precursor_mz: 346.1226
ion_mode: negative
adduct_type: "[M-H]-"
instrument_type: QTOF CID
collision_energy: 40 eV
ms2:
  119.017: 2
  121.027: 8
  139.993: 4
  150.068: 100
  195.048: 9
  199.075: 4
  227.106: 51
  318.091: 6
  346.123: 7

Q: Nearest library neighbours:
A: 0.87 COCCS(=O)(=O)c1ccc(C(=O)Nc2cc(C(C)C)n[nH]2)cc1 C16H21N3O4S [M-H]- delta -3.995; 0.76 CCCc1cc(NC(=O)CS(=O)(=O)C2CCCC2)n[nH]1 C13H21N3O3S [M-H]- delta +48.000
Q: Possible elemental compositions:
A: C17H21N3O3S (-1.4 ppm), C12H24F3N3OS2 (-4.1 ppm), C12H16F3N7O2 (-5.4 ppm), C12H27ClFN3OS2 (+8.8 ppm), C13H27Cl2NO5 (+9.4 ppm); 73 CHNOPSFCl formulas within 10 ppm
Q: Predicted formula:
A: C17H21N3O3S
Q: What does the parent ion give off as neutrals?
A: C2H4 (ethylene) to 318.091
Q: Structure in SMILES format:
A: CCCc1cc(NC(=O)c2ccc(S(=O)(=O)C3CCC3)cc2)n[nH]1
Q: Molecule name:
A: 4-(cyclobutanesulfonyl)-N-(5-propyl-1H-pyrazol-3-yl)benzamide
